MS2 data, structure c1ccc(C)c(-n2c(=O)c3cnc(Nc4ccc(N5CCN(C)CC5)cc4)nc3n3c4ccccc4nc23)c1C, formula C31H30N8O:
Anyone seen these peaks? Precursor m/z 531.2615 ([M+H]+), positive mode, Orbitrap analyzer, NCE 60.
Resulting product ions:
Ion m/z   rel. int. ion
56.0494   8         C3H6N+
58.0650   100       C3H8N+
70.0649   38        C4H8N+
72.0806   14        C4H10N+
105.0697  26        C8H9+
118.0650  11        C8H8N+
119.0729  13        C8H9N+
134.0837  13        C8H10N2+
144.0810  7         C10H10N+
446.1747  12        C26H20N7O+
472.1899  10        C28H22N7O+
474.2054  24        C28H24N7O+
